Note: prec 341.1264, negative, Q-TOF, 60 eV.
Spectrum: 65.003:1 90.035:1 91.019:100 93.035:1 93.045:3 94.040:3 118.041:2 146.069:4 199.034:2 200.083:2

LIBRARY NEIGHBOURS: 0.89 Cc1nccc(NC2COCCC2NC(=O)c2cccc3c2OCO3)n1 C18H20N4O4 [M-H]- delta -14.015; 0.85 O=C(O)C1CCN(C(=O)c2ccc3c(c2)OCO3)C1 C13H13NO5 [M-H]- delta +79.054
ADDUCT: [M-H]-
NEUTRAL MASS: 342.1328
CANDIDATE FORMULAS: C17H18N4O4 (+2.5 ppm), C9H20ClF5N6 (-6.2 ppm), C15H28Cl2O4 (-8.1 ppm); 64 CHNOPSFCl formulas within 10 ppm
FORMULA: C17H18N4O4
PRECURSOR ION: C17H17N4O4-
SMILES: c12cccc(C(=O)NC3CCOCC3Nc3ccncn3)c1OCO2
NAME: N-[(3S,4S)-3-[(pyrimidin-4-yl)amino]oxan-4-yl]-1,3-dioxaindane-4-carboxamide
